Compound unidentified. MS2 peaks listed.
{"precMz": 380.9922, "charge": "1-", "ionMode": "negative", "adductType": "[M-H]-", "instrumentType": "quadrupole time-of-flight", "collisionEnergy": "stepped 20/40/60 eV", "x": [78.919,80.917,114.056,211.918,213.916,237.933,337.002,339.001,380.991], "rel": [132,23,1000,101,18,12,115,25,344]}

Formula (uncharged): C15H15BrN2O3S
Tentative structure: O=C(O)C1CCCN1C(=O)CCc1nc2cc(Br)ccc2s1
